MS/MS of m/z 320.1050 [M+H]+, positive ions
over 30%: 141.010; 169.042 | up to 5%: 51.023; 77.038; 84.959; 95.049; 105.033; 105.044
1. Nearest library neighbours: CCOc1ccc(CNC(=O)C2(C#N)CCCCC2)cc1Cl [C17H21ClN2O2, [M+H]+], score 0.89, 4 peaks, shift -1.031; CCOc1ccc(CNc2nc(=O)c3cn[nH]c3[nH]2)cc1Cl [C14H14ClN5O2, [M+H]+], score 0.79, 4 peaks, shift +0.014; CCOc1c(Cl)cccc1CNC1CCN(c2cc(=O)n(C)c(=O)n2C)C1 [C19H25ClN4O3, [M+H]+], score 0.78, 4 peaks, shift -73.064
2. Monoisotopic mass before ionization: 319.0975
3. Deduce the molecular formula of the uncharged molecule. C17H18ClNO3
4. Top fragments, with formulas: 169.042 C9H10ClO+, 141.010 C7H6ClO+, 105.033 C7H5O+
5. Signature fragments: 105.033 = benzoyl; 77.038 = phenyl
6. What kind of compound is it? Benzenoids > Benzene and substituted derivatives > Benzoic acids and derivatives
7. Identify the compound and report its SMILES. Clc1cc(CNCc2ccc(C(=O)O)cc2)ccc1OCC
8. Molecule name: 4-{[(3-chloro-4-ethoxybenzyl)amino]methyl}benzoic acid
9. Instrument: Orbitrap ID-X
10. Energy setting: NCE 15/20/60 merged
